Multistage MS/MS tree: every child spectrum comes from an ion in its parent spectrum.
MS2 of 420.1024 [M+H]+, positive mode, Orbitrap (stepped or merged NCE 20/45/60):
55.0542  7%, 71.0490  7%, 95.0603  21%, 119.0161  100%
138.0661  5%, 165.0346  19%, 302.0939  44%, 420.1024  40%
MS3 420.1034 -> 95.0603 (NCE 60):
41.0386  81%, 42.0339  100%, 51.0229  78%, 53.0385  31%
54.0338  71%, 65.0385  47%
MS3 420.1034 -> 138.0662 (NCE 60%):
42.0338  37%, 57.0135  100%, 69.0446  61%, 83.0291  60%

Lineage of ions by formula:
C19H19FN3O5S+ -(C14H12FNO5S)-> C5H7N2+
C19H19FN3O5S+ -(C13H11FO4S)-> C6H8N3O+
{"formula": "C19H18FN3O5S", "smiles": "Cc1nn(C2CCS(=O)(=O)C2)c(C)c1NC(=O)c1cc(=O)c2ccc(F)cc2o1"}
